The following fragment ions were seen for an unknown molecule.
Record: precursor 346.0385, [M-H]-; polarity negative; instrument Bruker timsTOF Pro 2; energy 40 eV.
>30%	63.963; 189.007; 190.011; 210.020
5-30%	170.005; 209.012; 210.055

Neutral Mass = 347.0461
Formula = C14H15F2NO3S2
Groups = alcohol; benzene ring; thiazole; aryl fluoride
Smiles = CC(CO)CS(=O)(=O)Cc1nc(-c2c(F)cccc2F)cs1
